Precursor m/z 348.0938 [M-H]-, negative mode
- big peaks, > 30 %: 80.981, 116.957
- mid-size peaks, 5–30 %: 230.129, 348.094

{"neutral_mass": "349.1016", "formula": "C17H20ClN3OS", "fragments": "230.129 C13H16N3O-; 116.957 C4H2ClS-; 80.981 C4HS-", "rdbe": "9", "groups": "amide, tertiary amine, pyridine, piperidine, thiophene, aryl chloride", "smiles": "n1ccc(C(C)N2CCC(NC(=O)c3ccc(Cl)s3)CC2)cc1", "instrument": "Bruker timsTOF Pro 2", "collision_energy": "20/40/60 eV combined", "ccs": "189.6"}
